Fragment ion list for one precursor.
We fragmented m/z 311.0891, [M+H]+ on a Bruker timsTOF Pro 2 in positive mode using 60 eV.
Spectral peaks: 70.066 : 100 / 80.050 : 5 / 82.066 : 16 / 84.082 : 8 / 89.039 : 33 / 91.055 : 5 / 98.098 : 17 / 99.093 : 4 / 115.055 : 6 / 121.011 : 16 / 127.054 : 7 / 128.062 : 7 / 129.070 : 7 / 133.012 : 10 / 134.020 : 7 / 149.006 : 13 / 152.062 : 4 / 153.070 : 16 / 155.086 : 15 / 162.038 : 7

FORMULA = C14H18N2O2S2
SMILES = CN(C)C1(CNS(=O)(=O)c2csc3ccccc23)CC1
